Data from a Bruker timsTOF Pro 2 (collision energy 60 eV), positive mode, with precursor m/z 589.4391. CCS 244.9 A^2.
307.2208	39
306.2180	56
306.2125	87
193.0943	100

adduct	[2M+Na]+
formula	C15H29N3O2
smiles	CC(C)(C)C(=O)NCCNC(=O)N1CCC(C)C(C)C1
